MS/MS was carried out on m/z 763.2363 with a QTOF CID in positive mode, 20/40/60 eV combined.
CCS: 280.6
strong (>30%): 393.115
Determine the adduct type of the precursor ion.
[2M+Na]+
Deduce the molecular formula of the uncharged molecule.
C19H16F2N4O2
DBE:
13
